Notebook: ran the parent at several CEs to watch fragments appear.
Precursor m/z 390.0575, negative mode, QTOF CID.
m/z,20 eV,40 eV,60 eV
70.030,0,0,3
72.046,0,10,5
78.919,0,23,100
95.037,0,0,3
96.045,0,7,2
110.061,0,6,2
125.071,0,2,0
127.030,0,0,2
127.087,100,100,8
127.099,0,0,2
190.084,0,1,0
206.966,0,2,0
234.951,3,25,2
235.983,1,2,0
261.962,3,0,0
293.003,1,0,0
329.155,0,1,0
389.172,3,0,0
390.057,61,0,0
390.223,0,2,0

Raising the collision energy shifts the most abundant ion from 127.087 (C6H11N2O-) to 78.919 (Br-).
Determine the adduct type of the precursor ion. [M-H]-. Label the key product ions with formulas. 127.087 C6H11N2O-, 78.919 Br-. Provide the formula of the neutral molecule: C16H18BrN5O2. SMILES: CN(C(=O)Nc1cnn(-c2ccccc2Br)c1)C1CC(C(N)=O)C1.
